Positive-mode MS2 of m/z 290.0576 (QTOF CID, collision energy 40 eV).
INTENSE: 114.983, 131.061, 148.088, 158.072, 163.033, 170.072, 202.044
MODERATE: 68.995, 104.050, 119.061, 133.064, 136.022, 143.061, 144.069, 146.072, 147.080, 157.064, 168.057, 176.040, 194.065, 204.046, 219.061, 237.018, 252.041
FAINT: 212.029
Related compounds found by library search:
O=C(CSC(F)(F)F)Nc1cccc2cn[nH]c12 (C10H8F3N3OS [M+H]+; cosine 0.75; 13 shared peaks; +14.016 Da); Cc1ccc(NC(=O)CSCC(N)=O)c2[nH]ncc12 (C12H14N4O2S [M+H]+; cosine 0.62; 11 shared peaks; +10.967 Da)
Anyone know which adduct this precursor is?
[M+H]+
Neutral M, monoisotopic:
289.0497
Molecular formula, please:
C11H10F3N3OS
Determine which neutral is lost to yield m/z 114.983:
C9H9N3O
Structure, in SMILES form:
Cc1ccc(NC(=O)CSC(F)(F)F)c2[nH]ncc12
